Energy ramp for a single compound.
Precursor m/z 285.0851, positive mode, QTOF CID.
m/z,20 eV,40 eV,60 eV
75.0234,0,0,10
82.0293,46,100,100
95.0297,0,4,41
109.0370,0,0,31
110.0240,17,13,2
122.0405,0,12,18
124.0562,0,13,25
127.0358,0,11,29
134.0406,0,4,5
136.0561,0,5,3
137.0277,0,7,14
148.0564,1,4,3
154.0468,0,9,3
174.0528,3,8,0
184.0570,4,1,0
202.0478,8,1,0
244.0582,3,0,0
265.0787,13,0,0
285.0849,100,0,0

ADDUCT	[M+H]+
FORMULA	C13H11F3N2O2
NAME	N-(2,2-difluoroethyl)-N-(4-fluorophenyl)-3-methyl-1,2-oxazole-5-carboxamide
SMILES	Cc1cc(C(=O)N(CC(F)F)c2ccc(F)cc2)on1
